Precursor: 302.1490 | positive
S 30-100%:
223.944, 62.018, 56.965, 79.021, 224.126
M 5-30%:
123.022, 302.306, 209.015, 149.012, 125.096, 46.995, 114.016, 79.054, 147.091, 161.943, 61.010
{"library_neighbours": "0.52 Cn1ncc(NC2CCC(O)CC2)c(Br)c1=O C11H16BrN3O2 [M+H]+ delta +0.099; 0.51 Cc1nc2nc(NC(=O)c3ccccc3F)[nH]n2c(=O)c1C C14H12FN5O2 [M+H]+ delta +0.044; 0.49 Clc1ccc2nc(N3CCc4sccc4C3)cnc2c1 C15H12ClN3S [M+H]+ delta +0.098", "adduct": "[M+H-H2O]+", "candidate_formulas": "C11H22ClN7O2 (-0.2 ppm), C14H23F2N3OS (-2.2 ppm), C16H24ClF2NO (+2.6 ppm), C16H21N3O4 (-2.9 ppm), C16H27ClFNS (-4.4 ppm); 15 CHNOPSFCl formulas within 5 ppm", "formula": "C16H21N3O4", "precursor_ion": "C16H20N3O3+", "smiles": "COCc1ccoc1C(=O)NC1CC(Cn2cccn2)CC1O", "instrument": "Orbitrap ID-X", "collision_energy": "NCE 20/30/60 merged"}
